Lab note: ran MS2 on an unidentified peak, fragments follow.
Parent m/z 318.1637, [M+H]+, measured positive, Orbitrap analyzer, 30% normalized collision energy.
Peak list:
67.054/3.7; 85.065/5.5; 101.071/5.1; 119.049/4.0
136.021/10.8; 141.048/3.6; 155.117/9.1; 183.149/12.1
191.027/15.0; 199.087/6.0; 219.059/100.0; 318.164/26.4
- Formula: C17H23N3OS
- Give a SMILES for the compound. CCc1nc(-n2cccc2)sc1C(=O)NC1CCC(C)CC1
- Compound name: 4-ETHYL-N-(4-METHYLCYCLOHEXYL)-2-(1H-PYRROL-1-YL)-1,3-THIAZOLE-5-CARBOXAMIDE
